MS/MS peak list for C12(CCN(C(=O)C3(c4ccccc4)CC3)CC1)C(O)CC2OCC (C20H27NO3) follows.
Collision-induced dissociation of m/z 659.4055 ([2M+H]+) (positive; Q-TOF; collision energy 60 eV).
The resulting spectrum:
+++ above 30% of base peak	117.071 [C9H9+]
++ 5-30%	122.096 [C8H12N+] 145.066 [C10H9O+] 302.210 330.205
+ below 5%	115.055 [C9H7+] 130.067 [C9H8N+] 138.094 [C8H12NO+] 140.105 184.132
Ion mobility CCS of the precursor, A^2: 265.6
